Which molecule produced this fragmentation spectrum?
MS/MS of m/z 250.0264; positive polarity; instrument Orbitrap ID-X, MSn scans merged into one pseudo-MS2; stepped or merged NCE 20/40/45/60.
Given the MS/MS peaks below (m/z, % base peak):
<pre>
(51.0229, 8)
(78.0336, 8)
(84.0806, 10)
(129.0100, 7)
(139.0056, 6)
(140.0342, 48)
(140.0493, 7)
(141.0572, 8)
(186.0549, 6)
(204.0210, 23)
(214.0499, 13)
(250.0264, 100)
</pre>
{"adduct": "[M+H]+", "formula": "C12H8ClNO3", "groups": "carboxylic acid; benzene ring; pyridine; aryl chloride", "smiles": "O=C(O)c1ccc(=O)n(-c2cccc(Cl)c2)c1"}
